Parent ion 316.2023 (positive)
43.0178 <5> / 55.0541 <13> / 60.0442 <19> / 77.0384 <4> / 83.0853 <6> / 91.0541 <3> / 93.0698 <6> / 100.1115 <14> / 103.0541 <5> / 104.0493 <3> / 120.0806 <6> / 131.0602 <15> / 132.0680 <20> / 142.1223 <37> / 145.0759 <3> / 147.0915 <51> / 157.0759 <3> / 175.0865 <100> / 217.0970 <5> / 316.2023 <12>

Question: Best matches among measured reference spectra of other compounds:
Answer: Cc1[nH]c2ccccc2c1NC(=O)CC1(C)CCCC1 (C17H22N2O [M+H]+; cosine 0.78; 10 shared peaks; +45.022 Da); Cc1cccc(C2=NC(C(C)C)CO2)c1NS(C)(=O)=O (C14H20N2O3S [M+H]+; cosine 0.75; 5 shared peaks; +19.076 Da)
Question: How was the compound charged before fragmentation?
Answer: [M+H]+
Question: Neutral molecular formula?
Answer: C18H25N3O2
Question: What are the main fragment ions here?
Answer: 175.0865 C10H11N2O+, 147.0915 C9H11N2+, 142.1223 C8H16NO+
Question: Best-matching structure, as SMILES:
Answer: Cc1cc2c(cc1C)NC(CC(=O)NC1CCCCC1)C(=O)N2
Question: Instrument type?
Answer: Orbitrap ID-X, MSn scans merged into one pseudo-MS2
Question: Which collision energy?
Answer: stepped or merged NCE 20/30/40/60
